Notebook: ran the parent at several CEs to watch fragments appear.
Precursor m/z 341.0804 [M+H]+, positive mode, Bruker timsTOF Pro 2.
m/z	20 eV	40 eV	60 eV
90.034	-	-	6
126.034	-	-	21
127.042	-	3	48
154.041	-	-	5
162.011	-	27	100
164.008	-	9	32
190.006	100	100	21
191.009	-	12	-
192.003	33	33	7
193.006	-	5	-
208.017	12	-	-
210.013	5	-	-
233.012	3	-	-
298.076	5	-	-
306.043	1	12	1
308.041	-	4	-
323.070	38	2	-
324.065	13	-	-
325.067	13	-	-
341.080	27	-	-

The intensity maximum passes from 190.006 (C10H5ClNO+) at low energy to 162.011 (C9H5ClN+) at high energy.
formula	C17H13ClN4O2
smiles	NC(=O)Nc1cccc(NC(=O)c2cc(Cl)cc3cccnc23)c1
